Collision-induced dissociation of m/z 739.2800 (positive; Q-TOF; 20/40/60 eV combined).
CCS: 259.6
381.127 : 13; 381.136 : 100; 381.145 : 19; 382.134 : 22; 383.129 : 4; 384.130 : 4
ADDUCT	[2M+Na]+
FORMULA	C18H22N4O2S
